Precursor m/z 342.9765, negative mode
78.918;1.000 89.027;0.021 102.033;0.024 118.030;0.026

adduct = [M-H]-
formula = C12H13BrN2O3S
fragments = 78.918 Br-
groups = sulfonamide; benzene ring; aryl bromide
smiles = Cc1conc1CS(=O)(=O)NCc1ccccc1Br
instrument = Bruker timsTOF Pro 2
collision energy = 60 eV
ccs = 166.9
